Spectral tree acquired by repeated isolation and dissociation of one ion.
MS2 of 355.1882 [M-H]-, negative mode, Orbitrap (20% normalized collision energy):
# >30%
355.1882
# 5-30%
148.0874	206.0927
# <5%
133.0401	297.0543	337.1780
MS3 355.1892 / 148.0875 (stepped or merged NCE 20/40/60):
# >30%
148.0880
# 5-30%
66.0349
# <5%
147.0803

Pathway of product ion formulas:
C18H23N6O2-, minus C10H13N3O2 gives C8H10N3-
Suggest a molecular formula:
C18H24N6O2
Molecular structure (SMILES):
CN(C)c1ncccc1C(=O)NCC1CCC(c2nc(C3CC3)n[nH]2)O1
